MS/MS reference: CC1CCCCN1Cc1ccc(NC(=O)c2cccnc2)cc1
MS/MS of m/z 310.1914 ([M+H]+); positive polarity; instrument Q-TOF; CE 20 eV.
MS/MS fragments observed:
big peaks (> 30 %): 211.088 [C13H11N2O+]. mid-size peaks (5–30 %): 100.112 [C6H14N+],106.029 [C6H4NO+],310.192 [C19H24N3O+]. small peaks (≤ 5 %): 107.049.
Collision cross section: 185.1
